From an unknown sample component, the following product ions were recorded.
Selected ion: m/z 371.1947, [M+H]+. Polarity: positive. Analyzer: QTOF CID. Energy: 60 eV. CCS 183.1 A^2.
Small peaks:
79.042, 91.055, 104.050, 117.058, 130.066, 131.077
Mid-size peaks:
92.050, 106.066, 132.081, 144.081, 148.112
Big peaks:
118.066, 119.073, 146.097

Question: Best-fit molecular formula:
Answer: C19H25F3N2O2
Question: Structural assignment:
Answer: CC(O)(C1CCN(C(=O)C2(c3cccnc3)CCCC2)CC1)C(F)(F)F
